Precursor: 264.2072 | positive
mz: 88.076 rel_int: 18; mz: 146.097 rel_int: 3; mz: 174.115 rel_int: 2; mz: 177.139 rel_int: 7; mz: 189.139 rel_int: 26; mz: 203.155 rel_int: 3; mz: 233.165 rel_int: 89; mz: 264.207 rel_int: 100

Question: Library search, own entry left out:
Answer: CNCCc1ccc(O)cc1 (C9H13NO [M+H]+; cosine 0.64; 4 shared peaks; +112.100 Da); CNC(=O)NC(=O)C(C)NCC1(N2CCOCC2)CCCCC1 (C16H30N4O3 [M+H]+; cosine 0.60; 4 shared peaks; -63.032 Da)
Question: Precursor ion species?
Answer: [M+H]+
Question: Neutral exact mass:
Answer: 263.1998
Question: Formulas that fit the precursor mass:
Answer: C15H25N3O (+0.6 ppm), C12H26FN3O2 (-3.7 ppm), C13H30NO2P (-5.7 ppm), C14H30ClNO (-6.3 ppm), C8H22FN9 (+6.5 ppm)
Question: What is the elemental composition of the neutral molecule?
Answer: C15H25N3O
Question: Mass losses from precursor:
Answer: CH5N (methylamine) to 233.165
Question: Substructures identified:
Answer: alcohol, secondary amine, tertiary amine, aniline nitrogen, benzene ring, piperazine
Question: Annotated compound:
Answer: 1-(methylamino)-3-[4-(3-methylphenyl)piperazin-1-yl]propan-2-ol
Question: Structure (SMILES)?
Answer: CNCC(O)CN1CCN(c2cccc(C)c2)CC1
Question: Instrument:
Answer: Bruker timsTOF Pro 2
Question: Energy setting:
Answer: 20 eV
Question: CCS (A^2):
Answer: 168.0
